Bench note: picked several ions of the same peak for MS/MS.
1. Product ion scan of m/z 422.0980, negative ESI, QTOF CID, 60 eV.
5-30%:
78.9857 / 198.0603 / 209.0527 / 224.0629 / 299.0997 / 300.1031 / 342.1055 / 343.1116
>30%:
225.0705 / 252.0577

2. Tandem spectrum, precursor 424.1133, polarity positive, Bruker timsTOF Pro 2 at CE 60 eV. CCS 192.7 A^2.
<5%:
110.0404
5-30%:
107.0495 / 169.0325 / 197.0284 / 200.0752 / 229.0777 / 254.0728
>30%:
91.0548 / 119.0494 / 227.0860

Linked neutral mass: 423.1053 from 422.0980 as [M-H]-, 423.1060 from 424.1133 as [M+H]+
Chemical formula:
C22H18FN3O3S
Major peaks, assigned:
from the [M-H]- precursor, 342.1055 C21H13FN3O-, 252.0577 C14H7FN3O-, 224.0629 C13H7FN3-, 209.0527 C13H6FN2-, 78.9857 CH3O2S-
Propose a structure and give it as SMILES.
Cc1ccc(S(C)(=O)=O)cc1C(=O)Nc1ccc(-c2nc3c(F)cccc3[nH]2)cc1
